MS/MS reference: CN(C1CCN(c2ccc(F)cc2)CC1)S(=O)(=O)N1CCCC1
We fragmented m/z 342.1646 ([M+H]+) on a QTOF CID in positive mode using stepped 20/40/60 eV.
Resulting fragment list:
95.0291 ... 3
122.0405 ... 9
124.0561 ... 10
150.0720 ... 10
176.0876 ... 3
178.1034 ... 100
271.0917 ... 6
342.1653 ... 15
Collision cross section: 174.1
